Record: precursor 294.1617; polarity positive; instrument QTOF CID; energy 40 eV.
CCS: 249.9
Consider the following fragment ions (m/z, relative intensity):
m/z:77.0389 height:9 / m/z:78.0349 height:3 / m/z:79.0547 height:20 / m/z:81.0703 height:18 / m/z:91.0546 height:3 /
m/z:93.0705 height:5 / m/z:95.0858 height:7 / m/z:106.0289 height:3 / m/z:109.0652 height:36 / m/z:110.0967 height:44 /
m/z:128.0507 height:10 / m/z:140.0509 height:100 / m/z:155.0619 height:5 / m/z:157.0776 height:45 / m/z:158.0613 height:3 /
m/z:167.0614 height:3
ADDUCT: [M+H]+
FORMULA: C15H20FN3O2
NAME: N-[(3-fluoro-4-methoxypyridin-2-yl)methyl]-2-azaspiro[3.4]octane-1-carboxamide
SMILES: COc1ccnc(CNC(=O)C2NCC23CCCC3)c1F
